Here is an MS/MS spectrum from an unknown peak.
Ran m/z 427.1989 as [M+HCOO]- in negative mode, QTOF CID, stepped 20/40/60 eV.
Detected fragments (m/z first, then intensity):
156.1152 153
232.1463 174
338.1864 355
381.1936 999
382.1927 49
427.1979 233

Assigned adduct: [M+HCOO]-. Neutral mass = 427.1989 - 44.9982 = 382.2007 Da.
Mass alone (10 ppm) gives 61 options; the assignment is C21H26N4O3, error +0.5 ppm, RDBE 11.
Assigned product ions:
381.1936 C21H25N4O3-, loss of formic acid from the adduct (CH2O2)
338.1864 C20H24N3O2-, loss of C2H3NO3
232.1463 C13H18N3O-, loss of C9H9NO4
156.1152 C7H14N3O-, loss of C15H13NO4
Bond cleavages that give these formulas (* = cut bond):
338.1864 *NCC1CCCN(C(=O)NCc2ccccc2Oc2ccccc2)C1
156.1152 *N1CCCC(CNC(N)=O)C1
This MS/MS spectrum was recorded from NC(=O)NCC1CCCN(C(=O)NCc2ccccc2Oc2ccccc2)C1, which has the formula C21H26N4O3.
